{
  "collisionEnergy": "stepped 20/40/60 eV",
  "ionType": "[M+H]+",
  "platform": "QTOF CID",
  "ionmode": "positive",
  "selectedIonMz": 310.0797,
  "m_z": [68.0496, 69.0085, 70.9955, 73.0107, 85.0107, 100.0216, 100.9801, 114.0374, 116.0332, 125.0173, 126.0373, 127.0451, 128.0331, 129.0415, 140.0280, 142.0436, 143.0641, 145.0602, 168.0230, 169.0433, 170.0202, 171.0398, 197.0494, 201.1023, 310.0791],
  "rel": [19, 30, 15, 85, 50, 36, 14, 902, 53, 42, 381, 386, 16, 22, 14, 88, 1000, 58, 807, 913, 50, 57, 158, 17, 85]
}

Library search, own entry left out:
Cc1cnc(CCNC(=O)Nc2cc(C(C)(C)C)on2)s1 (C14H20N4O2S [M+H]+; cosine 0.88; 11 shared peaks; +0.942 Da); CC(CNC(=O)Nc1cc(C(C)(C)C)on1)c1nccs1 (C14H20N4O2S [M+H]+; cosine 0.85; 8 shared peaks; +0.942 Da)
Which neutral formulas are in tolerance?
C7H18F2N3O4PS (+0.2 ppm), C12H15N5OS2 (+2.0 ppm), C16H14ClF2NO (-2.5 ppm); 59 CHNOPSFCl formulas within 10 ppm
What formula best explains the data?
C12H15N5OS2
Which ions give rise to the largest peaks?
169.0433 C7H9N2OS+; 168.0230 C6H6N3OS+; 143.0641 C6H11N2S+; 127.0451 C6H9NS+; 114.0374 C5H8NS+
For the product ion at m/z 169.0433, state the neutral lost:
C5H7N3S
Best-matching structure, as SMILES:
Cc1nc(C)c(CNC(=O)Nc2nnc(C3CC3)s2)s1
Assigned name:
1-(5-cyclopropyl-1,3,4-thiadiazol-2-yl)-3-[(2,4-dimethyl-1,3-thiazol-5-yl)methyl]urea
